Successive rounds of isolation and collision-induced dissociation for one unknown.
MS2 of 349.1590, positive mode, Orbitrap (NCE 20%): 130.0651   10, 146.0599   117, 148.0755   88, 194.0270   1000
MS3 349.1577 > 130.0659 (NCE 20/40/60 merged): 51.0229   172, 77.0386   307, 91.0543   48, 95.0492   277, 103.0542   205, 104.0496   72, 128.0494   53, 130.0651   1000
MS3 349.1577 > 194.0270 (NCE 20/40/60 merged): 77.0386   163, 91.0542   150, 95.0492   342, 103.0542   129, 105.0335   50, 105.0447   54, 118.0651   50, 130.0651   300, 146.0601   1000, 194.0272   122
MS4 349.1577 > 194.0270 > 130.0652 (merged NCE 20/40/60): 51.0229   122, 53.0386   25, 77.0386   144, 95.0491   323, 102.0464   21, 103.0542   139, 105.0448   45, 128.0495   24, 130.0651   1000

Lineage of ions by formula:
C18H25N2O3S+ -(C9H17NO3S)-> C9H8N+
C18H25N2O3S+ -(C9H17NO)-> C9H8NO2S+ -(O2S)-> C9H8N+
{"adduct": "[M+H]+", "formula": "C18H24N2O3S", "smiles": "C1CCC(CCCC(=O)NS(=O)(=O)c2cn(C)c3ccccc23)C1"}
